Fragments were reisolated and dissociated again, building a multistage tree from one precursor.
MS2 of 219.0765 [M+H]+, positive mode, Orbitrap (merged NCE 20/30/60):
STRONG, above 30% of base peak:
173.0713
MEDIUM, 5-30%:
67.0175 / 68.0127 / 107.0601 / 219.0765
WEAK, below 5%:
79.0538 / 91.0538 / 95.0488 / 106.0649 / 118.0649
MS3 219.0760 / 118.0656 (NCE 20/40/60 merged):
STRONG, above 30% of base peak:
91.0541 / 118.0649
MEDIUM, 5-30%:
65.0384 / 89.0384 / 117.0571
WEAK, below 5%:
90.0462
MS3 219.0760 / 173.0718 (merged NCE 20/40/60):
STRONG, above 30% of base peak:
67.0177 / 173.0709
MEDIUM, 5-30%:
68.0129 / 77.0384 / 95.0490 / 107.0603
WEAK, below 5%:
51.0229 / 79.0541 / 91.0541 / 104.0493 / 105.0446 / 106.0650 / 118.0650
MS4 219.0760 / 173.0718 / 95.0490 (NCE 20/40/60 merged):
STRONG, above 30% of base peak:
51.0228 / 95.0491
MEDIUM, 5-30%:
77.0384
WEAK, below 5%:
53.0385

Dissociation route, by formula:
C11H11N2O3+, minus C3H3NO3 gives C8H8N+
C11H11N2O3+, minus CH2O2 gives C10H9N2O+
formula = C11H10N2O3
smiles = O=C(O)CC1=NN(c2ccccc2)C(=O)C1
